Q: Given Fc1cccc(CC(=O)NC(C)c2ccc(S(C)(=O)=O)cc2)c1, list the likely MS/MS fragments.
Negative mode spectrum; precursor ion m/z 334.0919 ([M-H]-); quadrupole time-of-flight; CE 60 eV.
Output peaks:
MZ  Int.  annotation
109.046  1.00  C7H6F-
89.039  0.40  C7H5-
139.993  0.15  C6H4O2S-
155.017  0.13  C7H7O2S-
78.985  0.09  CH3O2S-
118.030  0.04
